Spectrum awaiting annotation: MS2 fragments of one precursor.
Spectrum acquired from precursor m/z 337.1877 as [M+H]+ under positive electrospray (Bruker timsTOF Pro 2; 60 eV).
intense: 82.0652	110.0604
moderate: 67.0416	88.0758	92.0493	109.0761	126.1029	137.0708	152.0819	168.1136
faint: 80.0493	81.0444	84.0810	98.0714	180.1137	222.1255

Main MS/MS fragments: 126.1029 C6H12N3+; 110.0604 C6H8NO+; 109.0761 C6H9N2+; 88.0758 C4H10NO+; 82.0652 C5H8N+
What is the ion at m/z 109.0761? C6H9N2+
Which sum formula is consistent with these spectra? C16H24N4O4
RDBE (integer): 7
In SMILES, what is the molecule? COCCN1CC(C(=O)N2CCC(c3noc(C)n3)CC2)CC1=O
